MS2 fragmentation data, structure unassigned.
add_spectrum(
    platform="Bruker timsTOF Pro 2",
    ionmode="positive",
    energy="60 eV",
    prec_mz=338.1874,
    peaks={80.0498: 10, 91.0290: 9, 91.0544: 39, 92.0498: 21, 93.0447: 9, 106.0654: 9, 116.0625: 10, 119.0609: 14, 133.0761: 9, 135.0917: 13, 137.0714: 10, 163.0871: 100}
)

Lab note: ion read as [M+H]+, so M = 338.1874 - 1.0073 = 337.1801 Da.
Accurate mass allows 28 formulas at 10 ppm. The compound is C20H23N3O2 (+3.3 ppm, 11 rings plus double bonds).
Subformula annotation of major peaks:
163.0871 C9H11N2O+, loss of C11H13NO
137.0714 C7H9N2O+, loss of C13H15NO
135.0917 C8H11N2+, loss of C12H13NO2
119.0609 C7H7N2+, loss of C13H17NO2
91.0544 C7H7+, loss of C13H17N3O2; benzyl/tropylium
Substructures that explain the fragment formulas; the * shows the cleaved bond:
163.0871 *c1cc(N2CCOCC2)ccn1
The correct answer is 3-methyl-2-[4-(morpholin-4-yl)pyridine-2-carbonyl]-1,2,3,4-tetrahydroisoquinoline, C20H23N3O2, SMILES CC1Cc2ccccc2CN1C(=O)c1cc(N2CCOCC2)ccn1.
